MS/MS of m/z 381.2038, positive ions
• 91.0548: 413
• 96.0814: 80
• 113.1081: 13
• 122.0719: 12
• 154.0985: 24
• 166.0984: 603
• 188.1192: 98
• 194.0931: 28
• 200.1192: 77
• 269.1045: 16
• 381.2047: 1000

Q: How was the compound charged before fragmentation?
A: [M+H]+
Q: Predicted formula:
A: C20H24N6O2
Q: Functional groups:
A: amide; benzene ring; pyrazole
Q: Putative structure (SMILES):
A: c1(C)cc(NC(=O)Cn2nc3n(c2=O)CCCCC3)n(Cc2ccccc2)n1
Q: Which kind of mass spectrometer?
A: Bruker timsTOF Pro 2
Q: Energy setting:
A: stepped 20/40/60 eV
Q: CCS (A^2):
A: 196.5
